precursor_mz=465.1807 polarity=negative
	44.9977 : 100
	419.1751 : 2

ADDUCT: [M+HCOO]-
FORMULA: C20H28N4O4S
NAME: N-[(2-METHOXYPHENYL)METHYL]-1-{[1-(PROPAN-2-YL)-1H-IMIDAZOL-4-YL]SULFONYL}PIPERIDINE-4-CARBOXAMIDE
SMILES: COc1ccccc1CNC(=O)C1CCN(S(=O)(=O)c2cn(C(C)C)cn2)CC1
INSTRUMENT: Orbitrap ID-X
COLLISION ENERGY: 15% (normalized)
